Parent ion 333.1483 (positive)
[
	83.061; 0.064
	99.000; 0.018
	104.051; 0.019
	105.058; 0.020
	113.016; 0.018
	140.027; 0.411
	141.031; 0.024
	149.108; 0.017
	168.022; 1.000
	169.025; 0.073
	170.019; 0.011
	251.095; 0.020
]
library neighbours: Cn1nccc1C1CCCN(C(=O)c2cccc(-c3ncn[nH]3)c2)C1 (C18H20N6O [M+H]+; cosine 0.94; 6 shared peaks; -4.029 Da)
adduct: [M+H]+
candidate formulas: C13H22FN4O3P (-1.0 ppm), C17H21ClN4O (+1.9 ppm), C12H27ClFN2O3P (-6.5 ppm), C14H24F4O2S (-6.9 ppm), C13H27Cl2FN2O2 (-7.0 ppm); 56 CHNOPSFCl formulas within 10 ppm
formula: C17H21ClN4O
fragments: 168.022 C8H7ClNO+; 140.027 C7H7ClN+; 83.061 C4H7N2+
smiles: CNc1ccc(Cl)c(C(=O)N2CCCCC2c2ccnn2C)c1
name: 4-chloro-N-methyl-3-[2-(1-methyl-1H-pyrazol-5-yl)piperidine-1-carbonyl]aniline
instrument: Bruker timsTOF Pro 2
collision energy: 40 eV
ccs: 178.4
